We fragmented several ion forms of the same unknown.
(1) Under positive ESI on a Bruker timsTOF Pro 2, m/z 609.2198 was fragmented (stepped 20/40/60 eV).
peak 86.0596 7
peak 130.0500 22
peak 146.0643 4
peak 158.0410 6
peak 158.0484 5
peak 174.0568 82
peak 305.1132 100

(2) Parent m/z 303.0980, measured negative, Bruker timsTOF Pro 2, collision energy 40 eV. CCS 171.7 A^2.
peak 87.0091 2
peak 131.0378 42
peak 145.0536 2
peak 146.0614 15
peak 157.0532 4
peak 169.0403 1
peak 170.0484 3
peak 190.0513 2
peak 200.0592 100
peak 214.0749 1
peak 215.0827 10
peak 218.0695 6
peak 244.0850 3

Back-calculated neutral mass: 304.1063 from 609.2198 as [2M+H]+; 304.1053 from 303.0980 as [M-H]-.
Q: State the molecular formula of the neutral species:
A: C15H16N2O5
Q: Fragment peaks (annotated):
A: from the [2M+H]+ precursor, 305.1132 C15H17N2O5+; 174.0568 C10H8NO2+; 158.0484 C9H6N2O+; 130.0500 C5H8NO3+; 86.0596 C4H8NO+
Q: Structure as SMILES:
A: COc1ccc2[nH]c(C(=O)N3CCOC(C(=O)O)C3)cc2c1
